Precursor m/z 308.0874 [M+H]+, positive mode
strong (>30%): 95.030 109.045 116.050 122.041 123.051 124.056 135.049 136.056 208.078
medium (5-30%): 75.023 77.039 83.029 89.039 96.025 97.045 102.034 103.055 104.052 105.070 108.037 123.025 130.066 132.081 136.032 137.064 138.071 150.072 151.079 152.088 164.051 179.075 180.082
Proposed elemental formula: C14H14FN3O2S. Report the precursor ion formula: C14H15FN3O2S+. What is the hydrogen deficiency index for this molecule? 9. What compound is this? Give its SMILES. O=C(Nc1nccs1)c1ccc(N2CCOCC2)c(F)c1. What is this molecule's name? 3-fluoro-4-(morpholin-4-yl)-N-(1,3-thiazol-2-yl)benzamide. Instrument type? Bruker timsTOF Pro 2. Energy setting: 60 eV. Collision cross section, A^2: 172.9.
